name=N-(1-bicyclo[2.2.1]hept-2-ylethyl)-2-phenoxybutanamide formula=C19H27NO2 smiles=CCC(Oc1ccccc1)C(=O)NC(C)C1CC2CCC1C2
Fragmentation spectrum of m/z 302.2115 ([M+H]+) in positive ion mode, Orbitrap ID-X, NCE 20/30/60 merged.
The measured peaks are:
135.080[100.0] 81.070[89.6] 123.117[40.9] 302.212[40.4] 107.049[35.9] 180.102[30.5] 67.054[29.5] 79.054[9.3] 95.049[8.1] 86.060[3.8]
